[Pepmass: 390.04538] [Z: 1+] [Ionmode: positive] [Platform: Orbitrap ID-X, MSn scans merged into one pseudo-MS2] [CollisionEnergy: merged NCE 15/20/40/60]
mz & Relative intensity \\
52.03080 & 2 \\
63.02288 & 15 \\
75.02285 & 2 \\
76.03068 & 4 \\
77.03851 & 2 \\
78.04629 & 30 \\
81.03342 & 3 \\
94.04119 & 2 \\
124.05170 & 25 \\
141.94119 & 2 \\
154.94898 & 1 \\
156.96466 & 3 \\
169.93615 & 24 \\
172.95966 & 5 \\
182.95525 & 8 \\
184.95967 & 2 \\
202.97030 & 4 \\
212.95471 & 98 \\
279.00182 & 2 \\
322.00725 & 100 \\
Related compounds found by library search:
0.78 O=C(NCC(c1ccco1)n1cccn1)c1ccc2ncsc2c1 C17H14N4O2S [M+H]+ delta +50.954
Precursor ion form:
[M+H]+
Suggest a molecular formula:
C17H16BrN3O3
Diagnostic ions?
77.03851 = phenyl
Any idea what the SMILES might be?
COc1ccc(Br)c(C(=O)NCC(c2ccco2)n2cccn2)c1
